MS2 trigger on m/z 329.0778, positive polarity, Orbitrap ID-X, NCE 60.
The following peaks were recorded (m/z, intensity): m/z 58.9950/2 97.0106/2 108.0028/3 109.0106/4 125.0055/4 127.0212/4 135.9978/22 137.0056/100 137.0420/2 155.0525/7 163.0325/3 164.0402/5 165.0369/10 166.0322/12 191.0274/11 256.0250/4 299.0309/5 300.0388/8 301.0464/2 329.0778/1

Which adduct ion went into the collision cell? [M+H]+
Determine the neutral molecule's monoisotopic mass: 328.0704
Major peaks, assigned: 166.0322 C8H8NOS+, 137.0056 C7H5OS+, 135.9978 C7H4OS+
Determine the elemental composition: C17H16N2OS2
Predicted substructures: amide, thioether, benzene ring, thiazole
What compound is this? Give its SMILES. CCSc1cccc(C(=O)Nc2ccc3nc(C)sc3c2)c1
